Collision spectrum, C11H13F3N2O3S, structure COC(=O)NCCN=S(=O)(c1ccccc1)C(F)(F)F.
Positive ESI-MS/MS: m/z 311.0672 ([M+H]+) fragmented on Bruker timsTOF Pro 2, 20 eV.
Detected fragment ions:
+++ (over 30%): 102.0558. ++ (5 to 30%): 125.0062; 279.0420. + (up to 5%): 210.0204; 311.0687.
